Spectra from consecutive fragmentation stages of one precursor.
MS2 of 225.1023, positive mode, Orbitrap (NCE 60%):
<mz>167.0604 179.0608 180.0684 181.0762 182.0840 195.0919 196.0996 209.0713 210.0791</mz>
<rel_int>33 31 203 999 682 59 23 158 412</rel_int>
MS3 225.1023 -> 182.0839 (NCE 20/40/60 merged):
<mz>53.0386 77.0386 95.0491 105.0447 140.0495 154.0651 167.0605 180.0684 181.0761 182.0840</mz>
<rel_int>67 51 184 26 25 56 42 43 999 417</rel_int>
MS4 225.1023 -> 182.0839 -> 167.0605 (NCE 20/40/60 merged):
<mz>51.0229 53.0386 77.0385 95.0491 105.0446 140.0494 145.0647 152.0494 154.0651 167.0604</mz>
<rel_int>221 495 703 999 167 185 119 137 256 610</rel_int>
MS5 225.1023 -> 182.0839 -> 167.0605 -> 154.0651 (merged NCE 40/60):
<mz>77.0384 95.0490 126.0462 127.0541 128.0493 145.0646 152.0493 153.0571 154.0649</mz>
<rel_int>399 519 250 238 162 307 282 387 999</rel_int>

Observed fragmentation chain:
C14H13N2O+ -(C2H3O)-> C12H10N2+ -(CH3)-> C11H7N2+
What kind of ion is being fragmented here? [M]+
Formula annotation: C14H13N2O+
Structure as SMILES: COc1cccc2c1nc1ccccc1[n+]2C
Name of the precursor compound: 1-methoxy-5-methylphenazin-5-ium
